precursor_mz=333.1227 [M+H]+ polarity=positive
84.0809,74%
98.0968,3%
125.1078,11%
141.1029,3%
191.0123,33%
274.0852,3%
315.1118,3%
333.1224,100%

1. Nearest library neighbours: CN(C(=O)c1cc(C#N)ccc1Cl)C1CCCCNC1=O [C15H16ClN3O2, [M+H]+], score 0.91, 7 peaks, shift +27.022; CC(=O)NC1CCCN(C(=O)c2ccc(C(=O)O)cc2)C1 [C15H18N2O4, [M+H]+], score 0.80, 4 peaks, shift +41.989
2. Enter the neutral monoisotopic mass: 332.1148
3. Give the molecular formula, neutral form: C15H16F4N2O2
4. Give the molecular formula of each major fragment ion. 315.1118 C15H15F4N2O+, 274.0852 C13H12F4NO+, 125.1078 C7H13N2+, 98.0968 C6H12N+, 84.0809 C5H10N+
5. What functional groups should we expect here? amide, lactam, benzene ring, trifluoromethyl, aryl fluoride
6. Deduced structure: CN(C(=O)c1ccc(F)c(C(F)(F)F)c1)C1CCCCNC1=O
7. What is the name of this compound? 4-fluoro-N-methyl-N-(2-oxoazepan-3-yl)-3-(trifluoromethyl)benzamide
8. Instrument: Bruker timsTOF Pro 2
9. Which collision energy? 20 eV
10. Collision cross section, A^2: 171.8
